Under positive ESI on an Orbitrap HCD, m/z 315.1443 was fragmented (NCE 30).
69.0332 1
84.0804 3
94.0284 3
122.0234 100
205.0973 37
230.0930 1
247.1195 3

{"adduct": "[M+H]+", "neutral_mass": "314.1379", "candidate_formulas": "C13H22ClF3N2O (-0.8 ppm), C9H15FN10O2 (+2.2 ppm), C16H18N4O3 (-2.8 ppm), C10H23ClN4O5 (+4.2 ppm); 21 CHNOPSFCl formulas within 5 ppm", "formula": "C16H18N4O3", "smiles": "O=C(c1cncc(O)c1)N1CCCCC1c1noc(C2CC2)n1"}
